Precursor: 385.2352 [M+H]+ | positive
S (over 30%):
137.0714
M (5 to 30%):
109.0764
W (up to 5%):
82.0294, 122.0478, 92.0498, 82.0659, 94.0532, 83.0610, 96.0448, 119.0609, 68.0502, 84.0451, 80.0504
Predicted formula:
C20H28N6O2
Which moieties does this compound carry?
amide; pyrrolidine; imidazole; pyrazole
Inferred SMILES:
CCc1nn(C)cc1C(=O)N1CC(CNC(=O)C2CC2)C(c2cncn2C)C1
Instrument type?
Bruker timsTOF Pro 2
CE:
60 eV
CCS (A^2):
200.1
